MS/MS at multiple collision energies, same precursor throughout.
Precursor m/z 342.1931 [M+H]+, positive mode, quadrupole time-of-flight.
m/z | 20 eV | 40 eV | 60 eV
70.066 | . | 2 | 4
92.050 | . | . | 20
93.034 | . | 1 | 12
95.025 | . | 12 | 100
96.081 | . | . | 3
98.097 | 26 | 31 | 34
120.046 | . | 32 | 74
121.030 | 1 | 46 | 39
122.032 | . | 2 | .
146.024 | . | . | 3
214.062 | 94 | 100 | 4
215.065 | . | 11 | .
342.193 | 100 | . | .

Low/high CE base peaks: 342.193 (C18H24N5O2+) / 95.025 (C4H3N2O+).
Q: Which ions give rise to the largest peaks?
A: 214.062 C11H8N3O2+, 120.046 C7H6NO+, 98.097 C6H12N+, 95.025 C4H3N2O+, 93.034 C6H5O+, 92.050 C6H6N+
Q: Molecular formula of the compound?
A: C18H23N5O2
Q: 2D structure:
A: CN1CCCC(N(C)C(=O)c2ccc(NC(=O)c3cc[nH]n3)cc2)C1
